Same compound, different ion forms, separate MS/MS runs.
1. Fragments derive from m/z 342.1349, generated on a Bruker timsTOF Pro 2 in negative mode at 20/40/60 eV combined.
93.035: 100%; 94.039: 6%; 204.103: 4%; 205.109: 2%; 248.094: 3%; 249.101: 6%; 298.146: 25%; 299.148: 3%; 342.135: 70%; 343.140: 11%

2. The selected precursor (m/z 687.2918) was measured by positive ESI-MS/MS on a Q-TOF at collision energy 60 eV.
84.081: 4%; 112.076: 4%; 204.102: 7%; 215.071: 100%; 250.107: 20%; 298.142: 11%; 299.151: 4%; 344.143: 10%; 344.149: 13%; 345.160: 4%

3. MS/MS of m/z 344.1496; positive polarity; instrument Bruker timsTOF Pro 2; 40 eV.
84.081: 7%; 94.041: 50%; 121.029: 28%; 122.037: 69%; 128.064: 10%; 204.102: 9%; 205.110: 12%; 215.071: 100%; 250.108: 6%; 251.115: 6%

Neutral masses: 343.1422 from 342.1349 as [M-H]-, 343.1423 from 687.2918 as [2M+H]+, 343.1423 from 344.1496 as [M+H]+.
Question: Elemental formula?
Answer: C19H21NO5
Question: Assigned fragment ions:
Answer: from the [M+H]+ precursor, 215.071 C13H11O3+; 205.110 C12H15NO2+; 122.037 C7H6O2+; 121.029 C7H5O2+; 94.041 C6H6O+
Question: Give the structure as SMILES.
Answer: Cc1oc(C(=O)N2CCC(C)(C(=O)O)C2)cc1COc1ccccc1
